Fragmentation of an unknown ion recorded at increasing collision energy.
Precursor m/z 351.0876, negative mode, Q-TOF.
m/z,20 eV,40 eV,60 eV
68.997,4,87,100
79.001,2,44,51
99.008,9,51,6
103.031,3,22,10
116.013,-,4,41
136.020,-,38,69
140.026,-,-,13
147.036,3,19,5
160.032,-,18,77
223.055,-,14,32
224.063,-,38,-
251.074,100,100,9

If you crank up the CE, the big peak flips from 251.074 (C14H8FN4-) to 68.997 (CF3-).
Which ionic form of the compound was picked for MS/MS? [M-H]-. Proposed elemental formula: C16H12F4N4O. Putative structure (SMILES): c1(CNc2ncnc3cc(F)ccc23)cccnc1OCC(F)(F)F.
